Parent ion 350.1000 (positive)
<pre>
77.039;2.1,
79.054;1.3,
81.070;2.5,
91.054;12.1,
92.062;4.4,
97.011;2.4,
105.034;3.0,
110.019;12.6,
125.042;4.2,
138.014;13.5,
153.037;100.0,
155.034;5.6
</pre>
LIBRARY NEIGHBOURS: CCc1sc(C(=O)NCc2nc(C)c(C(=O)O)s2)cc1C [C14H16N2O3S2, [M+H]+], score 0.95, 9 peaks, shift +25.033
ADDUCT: [M+H]+
FORMULA: C16H19N3O2S2
RDBE: 9
SMILES: CCc1sc(C(=O)N2CCCC2C(=O)Nc2nccs2)cc1C
INSTRUMENT: Bruker timsTOF Pro 2
COLLISION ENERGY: 60 eV
CCS: 183.7
